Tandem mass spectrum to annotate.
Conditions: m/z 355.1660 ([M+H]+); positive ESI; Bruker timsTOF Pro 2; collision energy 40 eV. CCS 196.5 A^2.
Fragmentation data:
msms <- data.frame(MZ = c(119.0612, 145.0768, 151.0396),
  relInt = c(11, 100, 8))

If [M+H]+ is correct, the neutral compound is 355.1660 - 1.0073 = 354.1587 Da.
Taking C20H22N2O4 from the 63 candidates at 10 ppm (+2.2 ppm error, RDBE 11).
Fragment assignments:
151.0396 C8H7O3+, loss of C12H16N2O
145.0768 C9H9N2+, loss of C11H14O4
119.0612 C7H7N2+, loss of C13H16O4
Interpreted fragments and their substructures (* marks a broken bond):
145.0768 *Cc1cn2cc(C)ccc2n1
119.0612 *c1ccc2nc(*)cn2c1
Assigned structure COc1cc(C(=O)OCc2cn3cc(C)ccc3n2)ccc1OC(C)C; molecular formula C20H22N2O4.
